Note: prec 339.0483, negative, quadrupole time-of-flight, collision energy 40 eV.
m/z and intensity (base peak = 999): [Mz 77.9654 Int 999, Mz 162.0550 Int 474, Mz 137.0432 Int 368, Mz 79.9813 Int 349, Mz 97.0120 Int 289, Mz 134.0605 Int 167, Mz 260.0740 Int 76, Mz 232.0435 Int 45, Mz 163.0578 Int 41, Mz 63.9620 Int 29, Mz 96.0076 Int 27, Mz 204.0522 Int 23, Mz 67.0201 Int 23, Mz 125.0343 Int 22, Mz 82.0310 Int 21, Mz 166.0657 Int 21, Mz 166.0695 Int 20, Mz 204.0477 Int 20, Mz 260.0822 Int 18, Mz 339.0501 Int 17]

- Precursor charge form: [M-H]-
- Elemental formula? C14H16N2O4S2
- Structure, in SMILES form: Cc1ccc(C2CCCN2C(=O)c2coc(S(N)(=O)=O)c2)s1
